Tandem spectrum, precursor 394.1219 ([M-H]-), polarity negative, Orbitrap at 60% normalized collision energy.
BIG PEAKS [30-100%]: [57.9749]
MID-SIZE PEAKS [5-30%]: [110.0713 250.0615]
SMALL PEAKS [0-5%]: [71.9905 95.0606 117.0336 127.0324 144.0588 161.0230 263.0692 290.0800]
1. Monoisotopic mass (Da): 395.1304
2. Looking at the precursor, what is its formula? C21H20N3O3S-
3. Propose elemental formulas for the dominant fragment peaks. 263.0692 C17H11O3-, 57.9749 CNS-
4. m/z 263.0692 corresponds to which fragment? C17H11O3-
5. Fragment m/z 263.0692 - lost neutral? C4H9N3S
6. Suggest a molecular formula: C21H21N3O3S
7. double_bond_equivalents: 13
8. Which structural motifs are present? phenol; benzene ring
9. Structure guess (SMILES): CCC(CC(c1ccccc1)c1c(O)c2ccccc2oc1=O)=NNC(N)=S
